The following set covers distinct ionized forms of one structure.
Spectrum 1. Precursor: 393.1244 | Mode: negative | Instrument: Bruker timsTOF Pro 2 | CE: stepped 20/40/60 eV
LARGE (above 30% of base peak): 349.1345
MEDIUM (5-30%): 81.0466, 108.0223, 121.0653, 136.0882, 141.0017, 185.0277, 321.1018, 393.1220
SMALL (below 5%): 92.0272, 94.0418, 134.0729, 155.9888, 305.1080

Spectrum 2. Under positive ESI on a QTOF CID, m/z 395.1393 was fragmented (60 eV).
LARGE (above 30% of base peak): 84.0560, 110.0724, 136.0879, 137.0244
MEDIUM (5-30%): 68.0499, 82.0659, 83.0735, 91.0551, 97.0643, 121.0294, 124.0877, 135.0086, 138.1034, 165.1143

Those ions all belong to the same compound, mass 394.1317 from 393.1244 as [M-H]-, 394.1320 from 395.1393 as [M+H]+.
- State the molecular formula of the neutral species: C17H22N4O5S
- Give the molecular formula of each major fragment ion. from the [M+H]+ precursor, 137.0244 C7H5O3+, 136.0879 C7H10N3+, 110.0724 C5H8N3+, 84.0560 C3H6N3+, 83.0735 C5H9N+
- Which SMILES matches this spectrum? n1(C)cnnc1C1CCCN(S(=O)(=O)c2ccc(OCC)c(C(=O)O)c2)C1
